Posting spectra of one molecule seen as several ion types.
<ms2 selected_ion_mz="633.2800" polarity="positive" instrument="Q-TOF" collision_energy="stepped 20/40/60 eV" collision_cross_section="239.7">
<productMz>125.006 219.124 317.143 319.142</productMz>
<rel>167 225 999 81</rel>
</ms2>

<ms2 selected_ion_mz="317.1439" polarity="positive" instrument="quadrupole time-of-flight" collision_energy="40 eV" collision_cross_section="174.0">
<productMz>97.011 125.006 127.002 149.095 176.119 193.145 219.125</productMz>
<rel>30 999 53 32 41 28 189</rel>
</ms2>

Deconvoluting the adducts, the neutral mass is 316.1364 from 633.2800 as [2M+H]+; 316.1366 from 317.1439 as [M+H]+.
Write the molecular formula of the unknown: C16H20N4OS. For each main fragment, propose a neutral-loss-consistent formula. from the [2M+H]+ precursor, 317.143 C16H21N4OS+, 219.124 C11H15N4O+, 125.006 C6H5OS+. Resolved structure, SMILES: Cc1ccc(C(=O)N2CCC(c3nnc4n3CCC4)CC2)s1.
